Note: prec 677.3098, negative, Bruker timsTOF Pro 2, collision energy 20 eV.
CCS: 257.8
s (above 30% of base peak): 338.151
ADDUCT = [2M-H]-
NEUTRAL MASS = 339.1583
FORMULA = C19H21N3O3
